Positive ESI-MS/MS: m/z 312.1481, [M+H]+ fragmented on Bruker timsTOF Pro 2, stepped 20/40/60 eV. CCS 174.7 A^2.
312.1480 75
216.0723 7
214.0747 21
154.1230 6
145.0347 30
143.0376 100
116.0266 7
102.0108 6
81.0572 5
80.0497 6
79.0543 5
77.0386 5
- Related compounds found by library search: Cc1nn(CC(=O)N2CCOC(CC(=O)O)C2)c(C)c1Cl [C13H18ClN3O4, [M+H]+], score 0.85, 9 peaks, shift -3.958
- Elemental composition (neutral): C15H22ClN3O2
- Interpreted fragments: 214.0747 C9H13ClN3O+; 154.1230 C9H16NO+; 143.0376 C6H8ClN2+
- Annotated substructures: amide, morpholine, pyrazole, aryl chloride
- Propose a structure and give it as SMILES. Cc1nn(CC(=O)N2CCOC3CCCCC32)c(C)c1Cl
